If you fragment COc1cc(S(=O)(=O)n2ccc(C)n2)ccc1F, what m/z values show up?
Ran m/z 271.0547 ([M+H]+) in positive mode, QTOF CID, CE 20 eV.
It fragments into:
125.040 34, 141.035 25, 153.047 6
189.002 100, 190.999 7, 271.054 3
CCS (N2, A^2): 154.4
